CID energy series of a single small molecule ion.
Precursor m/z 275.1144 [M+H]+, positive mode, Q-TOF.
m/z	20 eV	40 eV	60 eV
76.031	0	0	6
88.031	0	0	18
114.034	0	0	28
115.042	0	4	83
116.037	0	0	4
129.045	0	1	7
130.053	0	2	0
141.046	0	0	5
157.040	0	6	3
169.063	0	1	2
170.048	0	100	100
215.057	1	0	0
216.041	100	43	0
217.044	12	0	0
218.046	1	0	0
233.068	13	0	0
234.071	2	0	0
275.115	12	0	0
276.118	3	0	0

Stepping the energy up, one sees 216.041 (C10H6N3O3+) lose its lead to 170.048 (C10H6N2O+).
FRAGMENTS	233.068 C10H9N4O3+, 216.041 C10H6N3O3+, 170.048 C10H6N2O+
FORMULA	C13H14N4O3
SMILES	CC(C)NC(=O)c1ccn(-c2ccc([N+](=O)[O-])cc2)n1
